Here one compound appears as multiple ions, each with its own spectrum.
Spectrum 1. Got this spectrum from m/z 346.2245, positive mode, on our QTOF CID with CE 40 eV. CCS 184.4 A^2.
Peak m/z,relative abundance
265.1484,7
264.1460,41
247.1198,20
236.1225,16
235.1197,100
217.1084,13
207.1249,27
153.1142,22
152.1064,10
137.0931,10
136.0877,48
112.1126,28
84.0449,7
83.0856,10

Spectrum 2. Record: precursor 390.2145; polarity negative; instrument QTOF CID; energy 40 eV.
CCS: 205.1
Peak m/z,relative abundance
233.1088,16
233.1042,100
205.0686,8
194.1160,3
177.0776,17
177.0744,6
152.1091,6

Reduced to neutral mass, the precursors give 345.2172 from 346.2245 as [M+H]+, 345.2163 from 390.2145 as [M+HCOO]-.
Formula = C18H27N5O2
Fragments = from the [M+H]+ precursor, 264.1460 C12H18N5O2+, 235.1197 C11H15N4O2+, 207.1249 C10H15N4O+, 136.0877 C7H10N3+, 112.1126 C7H14N+
Smiles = CN(C)c1nccc(CNC(=O)C2CC(=O)N(C3CCCCC3)C2)n1
